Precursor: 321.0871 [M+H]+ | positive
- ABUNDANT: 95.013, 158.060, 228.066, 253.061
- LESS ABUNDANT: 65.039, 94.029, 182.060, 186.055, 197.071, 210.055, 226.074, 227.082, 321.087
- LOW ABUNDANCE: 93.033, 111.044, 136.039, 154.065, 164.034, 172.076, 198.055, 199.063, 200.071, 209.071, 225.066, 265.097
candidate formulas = C18H12N2O4 (+0.4 ppm), C9H22FN2O3PS2 (+1.5 ppm), C11H18ClN4O3P (-2.1 ppm), C8H21N2O7PS (-2.8 ppm); 39 CHNOPSFCl formulas within 5 ppm
formula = C18H12N2O4
precursor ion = C18H13N2O4+
name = N-[4-(1,3-benzoxazol-2-yl)-3-hydroxyphenyl]-2-furamide
smiles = O=C(Nc1ccc(-c2nc3ccccc3o2)c(O)c1)c1ccco1
instrument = Orbitrap ID-X
collision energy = 60% (normalized)
